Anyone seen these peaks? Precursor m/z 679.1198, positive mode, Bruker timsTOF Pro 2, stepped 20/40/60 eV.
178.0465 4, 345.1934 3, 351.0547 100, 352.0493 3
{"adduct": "[2M+Na]+", "neutral_mass": "328.0642", "formula": "C12H13FN4O4S"}
